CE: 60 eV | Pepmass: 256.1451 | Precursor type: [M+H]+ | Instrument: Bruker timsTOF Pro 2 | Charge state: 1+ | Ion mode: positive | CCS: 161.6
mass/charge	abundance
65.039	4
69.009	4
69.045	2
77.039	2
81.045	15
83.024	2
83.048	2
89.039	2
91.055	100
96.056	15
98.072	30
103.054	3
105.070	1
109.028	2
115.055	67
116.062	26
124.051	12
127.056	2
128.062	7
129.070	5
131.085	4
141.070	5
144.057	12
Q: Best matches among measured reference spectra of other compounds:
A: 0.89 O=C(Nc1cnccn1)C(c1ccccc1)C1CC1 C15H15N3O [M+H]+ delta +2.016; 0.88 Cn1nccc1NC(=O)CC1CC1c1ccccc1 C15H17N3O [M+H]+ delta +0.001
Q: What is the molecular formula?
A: C15H17N3O
Q: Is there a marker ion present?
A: 91.055 = benzyl/tropylium
Q: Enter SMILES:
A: Cc1cc(NC(=O)CC2CC2c2ccccc2)[nH]n1
